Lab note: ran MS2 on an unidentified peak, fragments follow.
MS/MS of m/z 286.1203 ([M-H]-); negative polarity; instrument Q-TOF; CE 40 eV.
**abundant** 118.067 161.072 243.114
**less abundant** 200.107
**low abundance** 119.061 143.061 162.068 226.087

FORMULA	C15H17N3O3
SMILES	CC1CC1C(=O)Nc1ccc(C2CC(=O)NC(=O)N2)cc1
NAME	N-[4-(2,6-dioxo-1,3-diazinan-4-yl)phenyl]-2-methylcyclopropane-1-carboxamide
